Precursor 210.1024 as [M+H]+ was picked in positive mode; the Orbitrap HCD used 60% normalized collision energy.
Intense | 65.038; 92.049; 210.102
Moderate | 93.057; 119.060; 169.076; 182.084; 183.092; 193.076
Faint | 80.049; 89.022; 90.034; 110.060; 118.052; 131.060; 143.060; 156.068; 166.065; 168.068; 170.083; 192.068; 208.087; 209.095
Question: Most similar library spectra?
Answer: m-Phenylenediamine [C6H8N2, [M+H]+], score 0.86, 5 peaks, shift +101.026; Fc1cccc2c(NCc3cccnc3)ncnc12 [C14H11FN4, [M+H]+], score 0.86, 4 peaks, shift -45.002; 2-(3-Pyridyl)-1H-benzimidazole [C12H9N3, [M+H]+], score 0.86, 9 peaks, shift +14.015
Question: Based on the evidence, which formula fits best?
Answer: C13H11N3
Question: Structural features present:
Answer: aniline nitrogen; benzene ring; imidazole
Question: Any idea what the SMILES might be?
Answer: [nH]1c(-c2ccccc2N)nc2ccccc12
